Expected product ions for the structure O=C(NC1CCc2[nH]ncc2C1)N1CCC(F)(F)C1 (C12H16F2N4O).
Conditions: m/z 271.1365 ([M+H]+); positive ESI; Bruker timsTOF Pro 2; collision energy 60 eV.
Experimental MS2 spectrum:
strong (>30%): 77.040 81.050 [C3H7F2+] 94.066 121.077
medium (5-30%): 78.037 80.050 86.041 [C4H5FN+] 88.056 [C4H7FN+] 93.045 93.058 104.050 105.045 106.053 119.061 [C7H7N2+] 164.082 [C8H10N3O+]
weak (<5%): 92.050 94.030 [C5H4NO+] 95.061 114.035 [C5H5FNO+] 134.042 [C5H6F2NO+]
